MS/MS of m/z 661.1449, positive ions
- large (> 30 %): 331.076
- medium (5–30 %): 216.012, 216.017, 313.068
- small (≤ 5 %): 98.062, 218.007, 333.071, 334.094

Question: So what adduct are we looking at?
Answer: [2M+H]+
Question: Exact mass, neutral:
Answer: 330.0686
Question: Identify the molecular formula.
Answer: C13H15FN2O5S
Question: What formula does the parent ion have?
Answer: C26H31F2N4O10S2+
Question: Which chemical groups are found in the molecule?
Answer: carboxylic acid; amide; sulfonamide; benzene ring; pyrrolidine; aryl fluoride
Question: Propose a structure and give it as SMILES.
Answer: CNS(=O)(=O)c1cc(C(=O)N2CCC(C(=O)O)C2)ccc1F
Question: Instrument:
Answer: Bruker timsTOF Pro 2
Question: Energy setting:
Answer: 40 eV
Question: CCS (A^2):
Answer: 230.3
